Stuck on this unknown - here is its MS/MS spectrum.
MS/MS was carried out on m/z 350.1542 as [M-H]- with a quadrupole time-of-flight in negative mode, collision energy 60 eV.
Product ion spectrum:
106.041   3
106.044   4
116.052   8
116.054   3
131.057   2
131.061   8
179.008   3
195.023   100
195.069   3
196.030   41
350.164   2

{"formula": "C17H25N3O3S", "smiles": "CCC1CCCCN1CC(=O)N1CCc2cc(S(N)(=O)=O)ccc21", "name": "1-[2-(2-ethylpiperidin-1-yl)acetyl]-2,3-dihydro-1H-indole-5-sulfonamide"}
